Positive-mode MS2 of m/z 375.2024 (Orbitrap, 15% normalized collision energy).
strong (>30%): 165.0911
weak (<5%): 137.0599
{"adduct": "[M+H]+", "neutral_mass": "374.1954", "formula": "C19H26N4O4", "fragments": "165.0911 C10H13O2+, 137.0599 C8H9O2+", "name": "N-[(4-ethoxy-3-methoxyphenyl)methyl]-3-(3-methyl-1,2,4-oxadiazol-5-yl)piperidine-1-carboxamide", "smiles": "CCOc1ccc(CNC(=O)N2CCCC(c3nc(C)no3)C2)cc1OC"}
